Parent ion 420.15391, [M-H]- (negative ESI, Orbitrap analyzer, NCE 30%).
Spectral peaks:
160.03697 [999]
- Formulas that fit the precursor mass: C21H22F3N3O3 (-0.3 ppm), C18H29ClFN3O3S (+2.3 ppm), C29H24ClN (+3.5 ppm), C14H29ClFN3O8 (-3.6 ppm), C26H28ClNS (-4.5 ppm); 78 CHNOPSFCl formulas within 5 ppm
- From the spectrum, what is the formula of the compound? C21H22F3N3O3
- 2D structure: CCOc1ccc(N2CC(CNC(=O)Nc3ccc(C(F)(F)F)cc3)CC2=O)cc1
